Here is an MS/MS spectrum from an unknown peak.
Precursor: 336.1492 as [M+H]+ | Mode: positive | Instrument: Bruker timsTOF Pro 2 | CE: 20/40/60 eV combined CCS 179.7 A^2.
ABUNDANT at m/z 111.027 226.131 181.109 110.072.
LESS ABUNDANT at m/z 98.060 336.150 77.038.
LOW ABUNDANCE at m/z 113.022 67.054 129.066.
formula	C15H21N5O2S
smiles	Cn1cnnc1C1CN(CC(=O)NC(C)c2cccs2)CCO1
name	2-[2-(4-methyl-4H-1,2,4-triazol-3-yl)morpholin-4-yl]-N-[1-(thiophen-2-yl)ethyl]acetamide
